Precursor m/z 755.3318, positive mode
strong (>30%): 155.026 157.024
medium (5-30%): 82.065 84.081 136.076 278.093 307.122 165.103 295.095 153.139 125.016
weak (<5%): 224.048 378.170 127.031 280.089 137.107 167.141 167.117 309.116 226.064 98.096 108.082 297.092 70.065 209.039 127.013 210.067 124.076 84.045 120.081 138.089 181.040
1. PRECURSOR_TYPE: [2M+H]+
2. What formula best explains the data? C18H24ClN5O2
3. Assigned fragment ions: 155.026 C8H8ClO+; 136.076 C8H10NO+; 127.031 C7H8Cl+; 125.016 C7H6Cl+; 84.081 C5H10N+; 82.065 C5H8N+
4. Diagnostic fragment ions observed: 125.016 = chlorobenzyl, 84.081 = tetrahydropyridinium (piperidine type)
5. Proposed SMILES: C1CC(n2nnc(C(=O)N(C)Cc3cc(Cl)ccc3OC)c2C)CCN1
6. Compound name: N-[(5-chloro-2-methoxyphenyl)methyl]-N,5-dimethyl-1-(piperidin-4-yl)-1H-1,2,3-triazole-4-carboxamide
7. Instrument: Bruker timsTOF Pro 2
8. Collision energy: 60 eV
9. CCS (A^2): 273.2
